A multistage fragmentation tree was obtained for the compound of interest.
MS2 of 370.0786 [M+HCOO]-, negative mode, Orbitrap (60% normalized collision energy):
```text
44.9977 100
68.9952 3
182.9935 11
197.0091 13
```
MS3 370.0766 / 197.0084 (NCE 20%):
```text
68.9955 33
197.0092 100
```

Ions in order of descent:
C13H16ClF3N3O4-, minus C7H11NO4 gives C6H5ClF3N2-
{"formula": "C12H15ClF3N3O2", "name": "2-[4-chloro-5-methyl-3-(trifluoromethyl)-1H-pyrazol-1-yl]-N-(tetrahydro-2-furanylmethyl)acetamide", "smiles": "Cc1c(Cl)c(C(F)(F)F)nn1CC(=O)NCC1CCCO1"}
